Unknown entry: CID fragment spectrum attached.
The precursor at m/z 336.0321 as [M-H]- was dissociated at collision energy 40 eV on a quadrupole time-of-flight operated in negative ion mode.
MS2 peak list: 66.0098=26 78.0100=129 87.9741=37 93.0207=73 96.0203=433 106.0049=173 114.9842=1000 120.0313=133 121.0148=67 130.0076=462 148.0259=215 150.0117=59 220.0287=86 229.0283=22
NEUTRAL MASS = 337.0400
PRECURSOR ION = C13H11ClN5O2S-
FRAGMENTS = 148.0259 C5H2N5O-, 130.0076 C3H4N3OS-, 120.0313 C4H2N5-
FORMULA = C13H12ClN5O2S
SMILES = CS(=O)c1nncn1Cc1nc(Cc2cccc(Cl)c2)no1
